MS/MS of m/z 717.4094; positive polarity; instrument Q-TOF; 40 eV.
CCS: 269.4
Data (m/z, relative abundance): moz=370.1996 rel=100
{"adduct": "[2M+Na]+", "formula": "C20H29NO4", "fragments": "370.1996 C20H29NNaO4+"}
